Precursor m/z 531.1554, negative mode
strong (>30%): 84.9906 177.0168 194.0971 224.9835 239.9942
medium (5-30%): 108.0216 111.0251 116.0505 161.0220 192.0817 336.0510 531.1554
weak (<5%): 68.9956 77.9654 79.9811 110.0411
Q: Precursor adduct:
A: [M-H]-
Q: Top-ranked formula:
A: C27H27F3N2O4S
Q: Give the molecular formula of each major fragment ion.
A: 224.9835 C7H4F3O3S-; 194.0971 C14H12N-; 192.0817 C14H10N-; 116.0505 C8H6N-; 84.9906 CF3O-
Q: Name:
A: SMAP-2
Q: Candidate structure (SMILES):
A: O=S(=O)(NC1CCCC(N2c3ccccc3CCc3ccccc32)C1O)c1ccc(OC(F)(F)F)cc1
Q: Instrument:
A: Orbitrap ID-X, MSn scans merged into one pseudo-MS2
Q: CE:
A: merged NCE 20/40/45/60
